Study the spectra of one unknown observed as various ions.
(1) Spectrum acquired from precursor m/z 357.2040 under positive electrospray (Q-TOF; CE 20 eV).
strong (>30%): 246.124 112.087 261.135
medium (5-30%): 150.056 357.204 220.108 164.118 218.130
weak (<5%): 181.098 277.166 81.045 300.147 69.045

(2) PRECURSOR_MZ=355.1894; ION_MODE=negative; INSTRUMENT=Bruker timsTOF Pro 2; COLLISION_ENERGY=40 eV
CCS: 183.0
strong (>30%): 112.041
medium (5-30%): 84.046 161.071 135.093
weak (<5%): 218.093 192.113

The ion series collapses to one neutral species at 356.1967 from 357.2040 as [M+H]+; 356.1967 from 355.1894 as [M-H]-.
{"formula": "C18H24N6O2", "fragments": "from the [M+H]+ precursor, 261.135 C13H17N4O2+; 246.124 C13H16N3O2+; 220.108 C11H14N3O2+; 150.056 C8H8NO2+; 112.087 C5H10N3+", "smiles": "Cc1c(C2C(C(=O)N(C)Cc3ncc[nH]3)CC(=O)N2C2CC2)cnn1C"}
